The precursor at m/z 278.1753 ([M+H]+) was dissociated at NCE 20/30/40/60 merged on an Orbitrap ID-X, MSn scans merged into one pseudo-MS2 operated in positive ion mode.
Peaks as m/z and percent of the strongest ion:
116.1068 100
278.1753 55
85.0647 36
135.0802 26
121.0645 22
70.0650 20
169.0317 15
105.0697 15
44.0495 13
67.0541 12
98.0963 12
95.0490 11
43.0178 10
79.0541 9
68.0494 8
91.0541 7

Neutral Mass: 277.1678
Precursor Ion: C16H24NO3+
Fragments: 135.0802 C9H11O+, 121.0645 C8H9O+, 116.1068 C6H14NO+, 105.0697 C8H9+, 85.0647 C5H9O+, 70.0650 C4H8N+, 67.0541 C5H7+, 44.0495 C2H6N+
Formula: C16H23NO3
Rdbe: 6
Groups: amide; methoxy; benzene ring
Smiles: COc1cccc(CCC(=O)N(C)CC2CCCO2)c1
